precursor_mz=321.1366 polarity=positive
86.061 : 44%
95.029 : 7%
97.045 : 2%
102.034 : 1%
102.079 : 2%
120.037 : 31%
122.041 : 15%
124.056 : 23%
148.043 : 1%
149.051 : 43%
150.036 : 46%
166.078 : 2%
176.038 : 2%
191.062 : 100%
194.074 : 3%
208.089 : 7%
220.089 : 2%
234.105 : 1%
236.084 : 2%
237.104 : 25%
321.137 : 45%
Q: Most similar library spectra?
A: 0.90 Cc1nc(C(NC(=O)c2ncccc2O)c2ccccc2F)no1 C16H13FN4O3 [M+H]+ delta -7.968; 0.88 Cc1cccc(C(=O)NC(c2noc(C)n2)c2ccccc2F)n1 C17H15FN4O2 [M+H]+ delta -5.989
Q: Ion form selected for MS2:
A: [M+H]+
Q: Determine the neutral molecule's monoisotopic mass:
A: 320.1285
Q: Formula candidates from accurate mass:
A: C14H25Cl2F3 (+2.4 ppm), C13H22FN2O4P (-2.5 ppm), C15H17FN4O3 (+2.7 ppm), C11H22F2O8 (+3.3 ppm), C11H23ClF2N2O4 (-6.6 ppm); 49 CHNOPSFCl formulas within 10 ppm
Q: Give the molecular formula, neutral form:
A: C15H17FN4O3
Q: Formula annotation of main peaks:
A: 237.104 C12H14FN2O2+, 208.089 C10H11FN3O+, 191.062 C10H8FN2O+, 150.036 C8H5FNO+, 149.051 C8H6FN2+, 124.056 C7H7FN+, 122.041 C7H5FN+, 86.061 C4H8NO+
Q: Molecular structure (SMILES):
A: c1(C(NC(=O)C2CNCCO2)c2ccccc2F)noc(C)n1
Q: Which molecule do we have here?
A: N-[(2-fluorophenyl)(5-methyl-1,2,4-oxadiazol-3-yl)methyl]morpholine-2-carboxamide
Q: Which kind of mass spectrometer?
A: Bruker timsTOF Pro 2
Q: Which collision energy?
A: stepped 20/40/60 eV
Q: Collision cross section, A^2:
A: 177.6
